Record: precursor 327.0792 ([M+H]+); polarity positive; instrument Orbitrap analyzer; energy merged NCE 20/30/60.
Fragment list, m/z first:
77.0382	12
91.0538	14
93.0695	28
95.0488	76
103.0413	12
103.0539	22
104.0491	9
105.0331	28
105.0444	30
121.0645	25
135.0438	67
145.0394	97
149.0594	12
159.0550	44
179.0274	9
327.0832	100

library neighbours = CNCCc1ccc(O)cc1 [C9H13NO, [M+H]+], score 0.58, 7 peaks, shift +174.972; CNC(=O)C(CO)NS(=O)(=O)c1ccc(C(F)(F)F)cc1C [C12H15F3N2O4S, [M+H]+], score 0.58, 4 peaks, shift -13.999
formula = C17H14N2O3S
fragments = 145.0394 C8H5N2O+, 135.0438 C8H7O2+, 121.0645 C8H9O+, 105.0331 C7H5O+, 103.0539 C8H7+, 95.0488 C6H7O+, 93.0695 C7H9+, 91.0538 C7H7+
groups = ketone; phenol; thioether; benzene ring
smiles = Cc1ccc(O)c(C(=O)CSc2nnc(-c3ccccc3)o2)c1
